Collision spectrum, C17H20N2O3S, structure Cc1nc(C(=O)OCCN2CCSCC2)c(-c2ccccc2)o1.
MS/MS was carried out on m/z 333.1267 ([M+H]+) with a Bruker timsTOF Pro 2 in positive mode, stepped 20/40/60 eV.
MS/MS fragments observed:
intense, 30-100%:
130.0691 / 102.0375
moderate, 5-30%:
74.0060 / 132.0648
faint, 0-5%:
333.1270
Collision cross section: 178.7
